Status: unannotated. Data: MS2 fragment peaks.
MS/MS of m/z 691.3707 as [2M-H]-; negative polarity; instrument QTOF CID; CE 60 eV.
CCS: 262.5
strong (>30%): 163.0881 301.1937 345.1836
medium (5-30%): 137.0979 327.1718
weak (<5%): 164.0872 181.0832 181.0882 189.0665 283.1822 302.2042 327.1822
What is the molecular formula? C19H26N2O4
Proposed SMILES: CNC(=O)c1ccc(C)c(NC(=O)CC2(CC(=O)O)CCCCC2)c1
